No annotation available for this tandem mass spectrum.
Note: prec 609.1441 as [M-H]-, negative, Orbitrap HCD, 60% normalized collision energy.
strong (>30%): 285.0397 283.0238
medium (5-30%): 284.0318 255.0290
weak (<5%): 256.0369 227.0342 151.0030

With [M-H]- as the ion type, we get M = 609.1441 + 1.0073 = 610.1514.
How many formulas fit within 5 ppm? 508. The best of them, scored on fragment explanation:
C24H30N6O9S2 -0.3 ppm, 100%
C35H22F4N2O4 -0.3 ppm, 100%
C25H20F6N8O4 +0.3 ppm, 100%
C27H30O16 -3.3 ppm, 100%
Tied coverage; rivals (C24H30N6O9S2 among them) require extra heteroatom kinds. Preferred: C27H30O16, -3.3 ppm, RDBE 13.
Assigned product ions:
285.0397 C15H9O6-, loss of C12H20O10
284.0318 C15H8O6-, loss of C12H21O10
283.0238 C15H7O6-, loss of C12H22O10
255.0290 C14H7O5-, loss of C13H22O11
For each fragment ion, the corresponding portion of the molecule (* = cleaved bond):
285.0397 *Oc1cc(O)c2c(=O)c(O*)c(-c3ccc(O)cc3)oc2c1
284.0318 *Oc1cc(O)c2c(=O)c(O*)c(-c3ccc(O)cc3)oc2c1
283.0238 *Oc1cc(O)c2c(=O)c(O*)c(-c3ccc(O)cc3)oc2c1
NP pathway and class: Shikimates and Phenylpropanoids / Flavonoids / Flavonols
Which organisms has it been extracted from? Vicia faba, Trigonella foenum-graecum, among others
Conclusion: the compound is O=c1c(OC2OC(CO)C(O)C(O)C2O)c(-c2ccc(O)cc2)oc2cc(OC3OC(CO)C(O)C(O)C3O)cc(O)c12, formula C27H30O16.
